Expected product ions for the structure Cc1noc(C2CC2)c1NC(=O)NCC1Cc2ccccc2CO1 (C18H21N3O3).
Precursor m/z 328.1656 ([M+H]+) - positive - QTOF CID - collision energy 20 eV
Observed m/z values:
large (>30%)	164.1077, 98.0609, 146.0970, 139.0875
medium (5-30%)	328.1661, 117.0706, 129.0706
small (<5%)	147.0814, 105.0707, 119.0864, 111.0925, 260.1399
CCS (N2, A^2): 181.7
